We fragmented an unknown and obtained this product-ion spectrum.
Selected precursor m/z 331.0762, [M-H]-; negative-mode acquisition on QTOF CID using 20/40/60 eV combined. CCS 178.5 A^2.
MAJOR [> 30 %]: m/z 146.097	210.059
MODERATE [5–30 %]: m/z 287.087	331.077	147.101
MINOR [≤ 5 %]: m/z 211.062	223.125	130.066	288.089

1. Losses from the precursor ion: CO2 (carbon dioxide) to 287.087
2. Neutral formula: C16H16N2O4S
3. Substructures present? carboxylic acid; aniline nitrogen; sulfonamide; benzene ring; pyridine
4. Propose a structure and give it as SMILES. CC1(C)CN(S(=O)(=O)c2cc(C(=O)O)ccn2)c2ccccc21
